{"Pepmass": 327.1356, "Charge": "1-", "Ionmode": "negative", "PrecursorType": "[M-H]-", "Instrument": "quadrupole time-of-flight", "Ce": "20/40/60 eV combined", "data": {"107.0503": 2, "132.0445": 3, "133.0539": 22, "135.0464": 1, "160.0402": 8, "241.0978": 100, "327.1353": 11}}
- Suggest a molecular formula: C18H20N2O4
- Name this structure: rac-methyl (3R,4S)-4-(4-hydroxyphenyl)-1-(1-methyl-1H-pyrrole-2-carbonyl)pyrrolidine-3-carboxylate
- Which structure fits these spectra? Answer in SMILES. COC(=O)C1CN(C(=O)c2cccn2C)CC1c1ccc(O)cc1
